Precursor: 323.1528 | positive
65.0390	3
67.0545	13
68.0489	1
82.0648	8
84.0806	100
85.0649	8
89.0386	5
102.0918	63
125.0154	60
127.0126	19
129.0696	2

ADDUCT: [M+H]+
NEUTRAL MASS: 322.1448
CANDIDATE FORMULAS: C17H23ClN2O2 (+2.2 ppm), C14H27ClN2O2S (-8.2 ppm), C10H19F5N4O2 (+8.4 ppm); 39 CHNOPSFCl formulas within 10 ppm
FORMULA: C17H23ClN2O2
FRAGMENTS: 125.0154 C7H6Cl+, 102.0918 C5H12NO+, 84.0806 C5H10N+
NAME: (2R)-N-[3-(3-chlorophenyl)cyclopentyl]-2-(hydroxymethyl)pyrrolidine-1-carboxamide
SMILES: O=C(NC1CCC(c2cccc(Cl)c2)C1)N1CCCC1CO
INSTRUMENT: Bruker timsTOF Pro 2
COLLISION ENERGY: 60 eV
CCS: 171.8
